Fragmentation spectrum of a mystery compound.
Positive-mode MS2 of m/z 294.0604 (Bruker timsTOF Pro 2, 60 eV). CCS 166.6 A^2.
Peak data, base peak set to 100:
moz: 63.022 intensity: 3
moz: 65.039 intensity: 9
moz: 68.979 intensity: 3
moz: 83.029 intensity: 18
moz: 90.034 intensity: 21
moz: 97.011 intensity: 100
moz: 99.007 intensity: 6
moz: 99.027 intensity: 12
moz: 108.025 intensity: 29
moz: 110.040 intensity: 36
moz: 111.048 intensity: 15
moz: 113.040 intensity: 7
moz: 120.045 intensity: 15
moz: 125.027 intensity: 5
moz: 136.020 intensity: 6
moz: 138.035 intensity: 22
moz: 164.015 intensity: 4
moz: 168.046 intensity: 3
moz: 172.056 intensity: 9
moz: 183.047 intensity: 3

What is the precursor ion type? [M+H]+. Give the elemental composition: C14H12FNO3S. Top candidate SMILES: c1(CC(=O)Nc2cc(C(=O)OC)ccc2F)cccs1.
